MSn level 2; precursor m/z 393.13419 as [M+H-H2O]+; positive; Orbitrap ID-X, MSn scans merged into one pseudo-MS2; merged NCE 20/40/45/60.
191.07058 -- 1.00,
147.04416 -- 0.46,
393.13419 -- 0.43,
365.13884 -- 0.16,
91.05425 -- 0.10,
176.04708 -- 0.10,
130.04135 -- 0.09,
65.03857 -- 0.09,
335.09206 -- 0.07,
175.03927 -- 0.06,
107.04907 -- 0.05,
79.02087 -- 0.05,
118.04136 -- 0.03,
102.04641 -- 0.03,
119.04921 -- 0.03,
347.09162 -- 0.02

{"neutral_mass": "410.1366", "formula": "C23H22O7", "fragments": "365.13884 C22H21O5+; 191.07058 C11H11O3+; 147.04416 C9H7O2+", "class": "Phenylpropanoids and polyketides > Isoflavonoids > Rotenoids", "np_class": "Shikimates and Phenylpropanoids; Isoflavonoids; Rotenoids", "smiles": "COc1cc2c(cc1OC)C1(O)C(=O)c3ccc4c(c3OC1CO2)C1C(O4)C1(C)C", "name": "Sarcolobine"}
